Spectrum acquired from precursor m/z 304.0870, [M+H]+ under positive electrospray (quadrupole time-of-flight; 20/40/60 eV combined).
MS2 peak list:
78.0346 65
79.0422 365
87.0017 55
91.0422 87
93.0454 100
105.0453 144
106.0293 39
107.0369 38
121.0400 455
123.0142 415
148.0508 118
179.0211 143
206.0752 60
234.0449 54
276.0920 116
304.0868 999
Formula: C13H13N5O2S
Smiles: CCCc1noc(CSc2nnc(-c3ccncc3)o2)n1
